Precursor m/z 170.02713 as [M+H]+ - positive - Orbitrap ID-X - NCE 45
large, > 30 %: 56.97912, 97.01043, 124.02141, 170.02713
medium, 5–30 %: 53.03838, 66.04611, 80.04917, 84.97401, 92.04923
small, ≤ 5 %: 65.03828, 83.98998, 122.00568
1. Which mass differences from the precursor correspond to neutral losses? CH2O2 (formic acid (or H2O + CO)) to 124.02141
2. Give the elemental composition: C7H7NO2S
3. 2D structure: O=C(O)c1csc(C2CC2)n1
